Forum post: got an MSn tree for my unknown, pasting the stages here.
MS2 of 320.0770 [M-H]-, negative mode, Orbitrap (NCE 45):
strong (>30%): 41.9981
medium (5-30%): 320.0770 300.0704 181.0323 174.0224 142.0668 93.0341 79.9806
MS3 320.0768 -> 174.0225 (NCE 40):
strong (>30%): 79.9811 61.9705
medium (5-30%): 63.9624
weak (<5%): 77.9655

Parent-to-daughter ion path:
C13H16F2NO4S- -(C7H8F2O)-> C6H8NO3S-
formula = C13H17F2NO4S
smiles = Cc1cc(S(=O)(=O)NC(=O)C2CCCC(F)(F)C2)c(C)o1
